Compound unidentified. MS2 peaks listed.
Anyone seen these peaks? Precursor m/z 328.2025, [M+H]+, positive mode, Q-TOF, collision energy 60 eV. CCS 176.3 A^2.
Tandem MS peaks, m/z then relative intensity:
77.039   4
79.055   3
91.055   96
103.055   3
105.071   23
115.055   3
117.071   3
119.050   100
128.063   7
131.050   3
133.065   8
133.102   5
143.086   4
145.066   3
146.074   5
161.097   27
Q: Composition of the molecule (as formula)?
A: C19H25N3O2
Q: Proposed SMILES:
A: Cn1ccnc1C1OCCC1NCc1cccc2c1OC(C)(C)C2
Q: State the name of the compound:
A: (2S,3S)-N-[(2,2-dimethyl-2,3-dihydro-1-benzofuran-7-yl)methyl]-2-(1-methyl-1H-imidazol-2-yl)oxolan-3-amine
